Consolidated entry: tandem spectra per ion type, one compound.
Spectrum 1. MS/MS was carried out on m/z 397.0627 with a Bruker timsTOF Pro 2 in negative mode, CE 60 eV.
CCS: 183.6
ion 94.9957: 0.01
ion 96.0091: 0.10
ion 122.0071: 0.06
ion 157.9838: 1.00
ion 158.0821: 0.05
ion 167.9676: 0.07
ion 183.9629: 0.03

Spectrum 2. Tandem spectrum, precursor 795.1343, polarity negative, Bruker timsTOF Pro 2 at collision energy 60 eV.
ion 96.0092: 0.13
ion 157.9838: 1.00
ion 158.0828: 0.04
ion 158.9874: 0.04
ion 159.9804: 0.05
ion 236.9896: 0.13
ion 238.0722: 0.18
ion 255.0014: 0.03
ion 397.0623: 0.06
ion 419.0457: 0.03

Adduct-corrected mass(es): 398.0700 from 397.0627 as [M-H]-; 398.0708 from 795.1343 as [2M-H]-.
Neutral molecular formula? C17H19ClN2O5S. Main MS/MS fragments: from the [2M-H]- precursor, 238.0722 C11H12NO5-, 158.0828 C7H12NO3-, 157.9838 C6H5ClNS-, 96.0092 C4H2NO2-. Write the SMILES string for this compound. O=C(CC1Sc2ccc(Cl)cc2NC1=O)NCC1(C(=O)O)CCOCC1.
